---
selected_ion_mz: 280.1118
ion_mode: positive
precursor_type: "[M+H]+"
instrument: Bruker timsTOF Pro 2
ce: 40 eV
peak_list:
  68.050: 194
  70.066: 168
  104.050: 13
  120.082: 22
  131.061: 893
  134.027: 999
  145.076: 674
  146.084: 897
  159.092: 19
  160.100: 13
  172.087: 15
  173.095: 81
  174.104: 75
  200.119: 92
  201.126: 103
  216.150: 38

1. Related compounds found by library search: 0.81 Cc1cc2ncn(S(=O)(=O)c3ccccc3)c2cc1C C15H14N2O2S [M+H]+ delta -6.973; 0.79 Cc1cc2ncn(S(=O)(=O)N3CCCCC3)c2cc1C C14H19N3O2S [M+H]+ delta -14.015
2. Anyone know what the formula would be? C13H17N3O2S
3. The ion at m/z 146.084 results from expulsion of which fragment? C4H8NO2S
4. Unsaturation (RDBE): 7
5. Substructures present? sulfonamide; benzene ring; pyrrolidine; imidazole
6. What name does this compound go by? 5,6-dimethyl-1-(pyrrolidine-1-sulfonyl)-1H-1,3-benzodiazole
7. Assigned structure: Cc1cc2ncn(S(=O)(=O)N3CCCC3)c2cc1C
